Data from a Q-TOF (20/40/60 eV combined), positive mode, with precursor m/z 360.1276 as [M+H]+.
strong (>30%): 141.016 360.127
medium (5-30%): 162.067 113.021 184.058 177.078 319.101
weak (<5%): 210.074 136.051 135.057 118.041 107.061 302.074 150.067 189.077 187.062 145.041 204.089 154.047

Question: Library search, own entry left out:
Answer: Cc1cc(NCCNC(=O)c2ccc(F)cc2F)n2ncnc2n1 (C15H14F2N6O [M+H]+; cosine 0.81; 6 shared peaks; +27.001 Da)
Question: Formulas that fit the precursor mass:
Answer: C17H15F2N5O2 (+2.6 ppm), C11H17N7O7 (+3.8 ppm), C19H22ClN3S (-5.5 ppm); 84 CHNOPSFCl formulas within 10 ppm
Question: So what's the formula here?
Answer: C17H15F2N5O2
Question: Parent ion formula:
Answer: C17H16F2N5O2+
Question: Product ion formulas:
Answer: 184.058 C9H8F2NO+, 141.016 C7H3F2O+, 113.021 C6H3F2+
Question: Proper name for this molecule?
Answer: 1-(2,6-difluorobenzoyl)-4-{3-methyl-[1,2]oxazolo[5,4-d]pyrimidin-4-yl}piperazine
Question: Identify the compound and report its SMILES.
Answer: Cc1noc2ncnc(N3CCN(C(=O)c4c(F)cccc4F)CC3)c12
